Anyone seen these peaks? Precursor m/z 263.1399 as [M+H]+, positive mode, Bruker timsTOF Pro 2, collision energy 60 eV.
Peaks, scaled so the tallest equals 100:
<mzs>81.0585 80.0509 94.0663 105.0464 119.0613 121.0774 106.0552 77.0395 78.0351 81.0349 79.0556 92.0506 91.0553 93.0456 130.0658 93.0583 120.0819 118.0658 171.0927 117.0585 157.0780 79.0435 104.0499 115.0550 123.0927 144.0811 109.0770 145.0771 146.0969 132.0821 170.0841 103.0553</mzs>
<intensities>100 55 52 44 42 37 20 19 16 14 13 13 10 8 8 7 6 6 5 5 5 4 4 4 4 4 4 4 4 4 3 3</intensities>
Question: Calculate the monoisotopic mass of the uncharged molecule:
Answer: 262.1317
Question: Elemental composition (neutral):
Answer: C14H18N2O3
Question: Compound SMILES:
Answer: O=C(O)c1cccc(N2CCCC3(CCOC3)C2)n1
Question: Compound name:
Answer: 6-{2-oxa-7-azaspiro[4.5]decan-7-yl}pyridine-2-carboxylic acid
